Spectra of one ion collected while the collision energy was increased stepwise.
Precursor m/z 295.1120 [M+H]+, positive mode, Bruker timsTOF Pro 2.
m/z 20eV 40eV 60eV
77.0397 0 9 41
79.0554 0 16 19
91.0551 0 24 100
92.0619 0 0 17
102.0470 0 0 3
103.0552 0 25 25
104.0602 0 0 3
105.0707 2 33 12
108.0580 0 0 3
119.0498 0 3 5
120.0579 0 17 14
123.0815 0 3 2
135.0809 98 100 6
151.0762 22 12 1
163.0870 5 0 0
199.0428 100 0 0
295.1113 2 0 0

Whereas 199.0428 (C9H11O3S+) is the most intense fragment under gentle conditions, 91.0551 (C7H7+) prevails under harsh ones.
Question: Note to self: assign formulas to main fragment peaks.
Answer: 199.0428 C9H11O3S+, 135.0809 C9H11O+, 120.0579 C8H8O+, 105.0707 C8H9+, 103.0552 C8H7+, 91.0551 C7H7+, 77.0397 C6H5+
Question: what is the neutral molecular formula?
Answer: C14H18N2O3S
Question: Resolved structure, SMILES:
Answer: Cc1cc(OC)c(C)cc1S(=O)(=O)n1nc(C)cc1C
Question: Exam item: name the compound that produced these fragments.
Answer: 1-(4-methoxy-2,5-dimethylbenzenesulfonyl)-3,5-dimethyl-1H-pyrazole
